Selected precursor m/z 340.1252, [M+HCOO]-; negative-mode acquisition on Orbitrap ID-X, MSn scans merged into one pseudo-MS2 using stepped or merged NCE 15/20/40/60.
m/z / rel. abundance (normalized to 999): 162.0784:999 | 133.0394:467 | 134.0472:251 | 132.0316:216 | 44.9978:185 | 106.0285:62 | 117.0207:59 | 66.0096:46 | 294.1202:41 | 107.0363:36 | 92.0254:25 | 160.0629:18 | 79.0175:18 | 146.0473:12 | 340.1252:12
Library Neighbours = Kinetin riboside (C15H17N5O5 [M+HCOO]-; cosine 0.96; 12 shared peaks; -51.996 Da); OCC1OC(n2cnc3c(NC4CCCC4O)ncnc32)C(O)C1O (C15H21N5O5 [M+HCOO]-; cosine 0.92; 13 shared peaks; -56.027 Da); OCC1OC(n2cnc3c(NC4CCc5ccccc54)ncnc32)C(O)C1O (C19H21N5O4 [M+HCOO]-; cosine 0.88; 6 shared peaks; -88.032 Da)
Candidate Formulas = C11H21NO8 (+1.0 ppm), C12H20ClF2N3O (+2.4 ppm), C10H19F2N5OS (-2.8 ppm), C12H17N5O4 (-3.6 ppm); 10 CHNOPSFCl formulas within 5 ppm
Formula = C12H17N5O4
Fragments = 294.1202 C12H16N5O4-, 162.0784 C7H8N5-, 134.0472 C5H4N5-, 133.0394 C5H3N5-, 132.0316 C5H2N5-, 117.0207 C5HN4-
Diagnostic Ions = 134.0472 = deprotonated adenine
Name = n6-ethyladenosine
Smiles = CCNc1ncnc2c1ncn2C1OC(CO)C(O)C1O
